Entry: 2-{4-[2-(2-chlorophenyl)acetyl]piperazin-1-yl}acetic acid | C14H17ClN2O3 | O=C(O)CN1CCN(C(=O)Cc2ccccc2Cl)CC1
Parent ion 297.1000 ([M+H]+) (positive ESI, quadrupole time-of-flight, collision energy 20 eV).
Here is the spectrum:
99.0918 8 C5H11N2+
125.0155 11 C7H6Cl+
145.0976 100 C6H13N2O2+
251.0952 2 C13H16ClN2O+
254.0582 6 C12H13ClNO3+
297.1002 28 C14H18ClN2O3+
